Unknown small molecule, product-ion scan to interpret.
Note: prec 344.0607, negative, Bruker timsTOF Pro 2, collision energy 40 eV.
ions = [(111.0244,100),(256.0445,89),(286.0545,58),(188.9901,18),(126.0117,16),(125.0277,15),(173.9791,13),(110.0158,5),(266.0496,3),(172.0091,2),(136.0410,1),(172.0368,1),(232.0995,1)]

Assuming [M-H]-, subtracting the adduct gives 344.0607 + 1.0073 = 345.0680 Da for the neutral.
Of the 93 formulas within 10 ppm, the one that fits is C14H16FNO6S (-0.8 ppm, RDBE 7).
Main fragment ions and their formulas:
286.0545 C12H13FNO4S-, loss of C2H2O2
256.0445 C11H11FNO3S-, loss of C3H4O3
188.9901 C6H4FNO3S-, loss of C8H11O3
173.9791 C6H3FO3S-, loss of C8H12NO3
Assign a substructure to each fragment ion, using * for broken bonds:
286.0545 *Oc1ccc(S(=O)(=O)NCC2=CCCOC2)cc1F
188.9901 *NS(=O)(=O)c1ccc(O*)c(F)c1
173.9791 *Oc1ccc(S(*)(=O)=O)cc1F
We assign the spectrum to 2-(4-{[(5,6-dihydro-2H-pyran-3-yl)methyl]sulfamoyl}-2-fluorophenoxy)acetic acid, formula C14H16FNO6S, SMILES c1(F)cc(S(=O)(=O)NCC2=CCCOC2)ccc1OCC(=O)O.
